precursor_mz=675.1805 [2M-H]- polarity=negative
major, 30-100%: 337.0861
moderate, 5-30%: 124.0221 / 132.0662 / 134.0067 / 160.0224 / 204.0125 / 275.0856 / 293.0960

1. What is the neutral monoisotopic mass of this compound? 338.0936
2. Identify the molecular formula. C15H18N2O5S
3. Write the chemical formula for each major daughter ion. 337.0861 C15H17N2O5S-, 204.0125 C10H6NO2S-, 160.0224 C9H6NS-, 132.0662 C5H10NO3-, 124.0221 C6H6NS-
4. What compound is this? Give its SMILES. COCCN(CC(=O)O)C(=O)CC1Sc2ccccc2NC1=O
5. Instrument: Bruker timsTOF Pro 2
6. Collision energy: 20/40/60 eV combined
7. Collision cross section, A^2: 233.9
